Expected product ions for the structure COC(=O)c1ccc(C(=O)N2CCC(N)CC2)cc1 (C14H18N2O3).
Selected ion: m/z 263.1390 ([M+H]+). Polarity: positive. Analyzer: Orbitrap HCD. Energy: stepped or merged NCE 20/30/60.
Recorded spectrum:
strong (>30%): 163.039 [C9H7O3+] 246.112 [C14H16NO3+]
medium (5-30%): 103.018 [C7H3O+] 135.044 [C8H7O2+] 263.139 [C14H19N2O3+]
weak (<5%): 120.021 [C7H4O2+] 153.055
